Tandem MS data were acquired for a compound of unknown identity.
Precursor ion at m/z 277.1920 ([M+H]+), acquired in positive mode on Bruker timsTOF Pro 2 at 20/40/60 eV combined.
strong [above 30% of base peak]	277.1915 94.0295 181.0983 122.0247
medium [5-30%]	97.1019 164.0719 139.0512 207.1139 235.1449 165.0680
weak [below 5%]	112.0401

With [M+H]+ as the ion type, we get M = 277.1920 - 1.0073 = 276.1847.
Exam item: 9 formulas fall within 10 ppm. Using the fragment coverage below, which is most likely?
C9H24N8S +0.9 ppm, 45%
C16H24N2O2 +3.4 ppm, 100%
C11H25ClN6 +6.5 ppm, 79%
best_formula=C16H24N2O2 ppm_error=+3.4 rdbe=6
Peak-by-peak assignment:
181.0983 C9H13N2O2+, loss of C7H12
164.0719 C9H10NO2+, loss of C7H15N
122.0247 C6H4NO2+, loss of C10H21N
97.1019 C7H13+, loss of C9H12N2O2
94.0295 C5H4NO+, loss of C11H21NO
Compound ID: 5-(propan-2-yloxy)-2-(2,2,5-trimethylpyrrolidine-1-carbonyl)pyridine; molecular formula C16H24N2O2; SMILES CC(C)Oc1ccc(C(=O)N2C(C)CCC2(C)C)nc1
